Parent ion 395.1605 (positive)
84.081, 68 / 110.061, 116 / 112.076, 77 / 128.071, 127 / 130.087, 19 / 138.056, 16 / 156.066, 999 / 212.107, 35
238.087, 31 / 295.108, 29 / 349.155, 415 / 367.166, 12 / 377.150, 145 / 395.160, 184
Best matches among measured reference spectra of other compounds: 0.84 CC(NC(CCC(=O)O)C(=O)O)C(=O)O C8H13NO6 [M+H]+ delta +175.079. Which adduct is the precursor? [M+H]+. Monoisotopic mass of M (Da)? 394.1529. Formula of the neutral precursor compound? C22H22N2O5. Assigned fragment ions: 377.150 C22H21N2O4+, 349.155 C21H21N2O3+, 156.066 C7H10NO3+, 128.071 C6H10NO2+, 110.061 C6H8NO+. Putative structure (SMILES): O=C(C(=O)Nc1cccc(-c2ccc3c(c2)CCO3)c1)N1CCC(C(=O)O)CC1. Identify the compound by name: 1-({[3-(2,3-dihydro-1-benzofuran-5-yl)phenyl]carbamoyl}carbonyl)piperidine-4-carboxylic acid. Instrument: Bruker timsTOF Pro 2. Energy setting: 20 eV. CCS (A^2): 202.0.
